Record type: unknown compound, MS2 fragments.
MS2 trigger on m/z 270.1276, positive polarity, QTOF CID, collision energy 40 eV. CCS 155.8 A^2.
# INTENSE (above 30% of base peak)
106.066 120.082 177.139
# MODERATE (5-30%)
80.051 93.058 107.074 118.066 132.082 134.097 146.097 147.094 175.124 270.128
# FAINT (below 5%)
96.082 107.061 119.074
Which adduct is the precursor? [M+H]+
What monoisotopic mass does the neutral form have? 269.1198
The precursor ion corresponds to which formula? C12H20N3O2S+
Interpreted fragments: 177.139 C11H17N2+; 120.082 C8H10N+; 106.066 C7H8N+
Q: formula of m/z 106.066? C7H8N+
Which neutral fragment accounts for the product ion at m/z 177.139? CH3NO2S
Predicted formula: C12H19N3O2S
rdbe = 5
What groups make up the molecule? sulfonamide, pyridine
Annotated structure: CNS(=O)(=O)N1CCCC(c2ccncc2)CC1
